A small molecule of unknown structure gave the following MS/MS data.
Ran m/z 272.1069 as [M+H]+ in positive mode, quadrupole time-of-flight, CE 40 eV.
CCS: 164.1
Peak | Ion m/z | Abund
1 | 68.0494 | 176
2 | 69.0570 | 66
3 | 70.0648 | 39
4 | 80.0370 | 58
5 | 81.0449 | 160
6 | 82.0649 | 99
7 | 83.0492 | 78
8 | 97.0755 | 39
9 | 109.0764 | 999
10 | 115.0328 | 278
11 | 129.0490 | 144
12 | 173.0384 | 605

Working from [M+H]+: M = 272.1069 - 1.0073 = 271.0996 Da.
26 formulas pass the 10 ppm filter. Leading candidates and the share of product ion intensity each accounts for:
C9H11F2N7O +1.1 ppm, 85%
C11H17N3O3S +2.1 ppm, 100%
C7H16F2N5O2P -5.0 ppm, 78%
C12H10FN7 +5.4 ppm, 85%
C9H14FN7S -7.1 ppm, 78%
Peak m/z 115.0328 is consistent with C4H7N2S+, a subformula of C11H17N3O3S but not of C12H10FN7.
Fragments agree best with C11H17N3O3S, which has 5 rings plus double bonds and a +2.1 ppm error.
Assign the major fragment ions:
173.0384 C6H9N2O2S+, loss of C5H9NO
129.0490 C5H9N2S+, loss of C6H9NO3
115.0328 C4H7N2S+, loss of C7H11NO3
109.0764 C6H9N2+, loss of C5H9NO3S
83.0492 C5H7O+, loss of C6H11N3O2S
82.0649 C5H8N+, loss of C6H10N2O3S
81.0449 C4H5N2+, loss of C7H13NO3S
69.0570 C4H7N+, loss of C7H11N2O3S
68.0494 C4H6N+, loss of C7H12N2O3S
Substructure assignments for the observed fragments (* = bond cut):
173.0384 *S(=O)(=O)c1cn(CC)c(C)n1
109.0764 *c1cn(CC)c(C)n1
83.0492 *C1C2COCC12
81.0449 *c1cn(*)c(C)n1
Solution: 1-ethyl-2-methyl-N-[(1R,5S,6R)-3-oxabicyclo[3.1.0]hexan-6-yl]-1H-imidazole-4-sulfonamide (C11H17N3O3S), SMILES Cc1nc(S(=O)(=O)NC2C3COCC32)cn1CC.
The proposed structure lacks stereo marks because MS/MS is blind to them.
